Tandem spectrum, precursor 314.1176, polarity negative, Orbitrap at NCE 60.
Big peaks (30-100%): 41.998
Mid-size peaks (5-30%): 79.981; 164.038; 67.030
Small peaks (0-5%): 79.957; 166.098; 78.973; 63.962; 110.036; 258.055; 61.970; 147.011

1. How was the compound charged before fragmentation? [M-H]-
2. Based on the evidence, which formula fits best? C13H21N3O4S
3. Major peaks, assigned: 164.038 C5H10NO3S-; 79.981 H2NO2S-; 41.998 CNO-
4. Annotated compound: 1-tert-butyl-N-(oxane-3-sulfonyl)-1H-pyrazole-4-carboxamide
5. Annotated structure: c1c(C(=O)NS(=O)(=O)C2CCCOC2)cnn1C(C)(C)C
